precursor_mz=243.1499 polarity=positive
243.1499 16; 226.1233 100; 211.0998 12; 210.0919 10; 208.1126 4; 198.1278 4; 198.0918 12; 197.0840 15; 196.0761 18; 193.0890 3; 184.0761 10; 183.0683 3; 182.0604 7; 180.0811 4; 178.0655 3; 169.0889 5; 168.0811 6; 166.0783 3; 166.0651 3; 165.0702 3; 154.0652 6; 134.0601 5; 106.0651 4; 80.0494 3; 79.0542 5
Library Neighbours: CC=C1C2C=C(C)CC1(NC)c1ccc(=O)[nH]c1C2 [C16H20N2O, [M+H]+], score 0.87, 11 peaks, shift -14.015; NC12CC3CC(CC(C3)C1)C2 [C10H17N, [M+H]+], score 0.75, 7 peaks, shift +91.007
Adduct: [M+H]+
Neutral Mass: 242.1419
Formula: C15H18N2O
Fragments: 226.1233 C15H16NO+, 211.0998 C14H13NO+, 210.0919 C14H12NO+, 198.0918 C13H12NO+, 197.0840 C13H11NO+, 196.0761 C13H10NO+, 184.0761 C12H10NO+, 182.0604 C12H8NO+
Class: Quinolines and derivatives / Quinolones and derivatives
Np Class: Alkaloids > Pseudoalkaloids > Terpenoid alkaloids
Smiles: CC=C1C2C=C(C)CC1(N)c1ccc(=O)[nH]c1C2
Name: Huperzine A
Main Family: Lycopodiaceae
Instrument: Orbitrap ID-X
Collision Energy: stepped or merged NCE 20/30/60
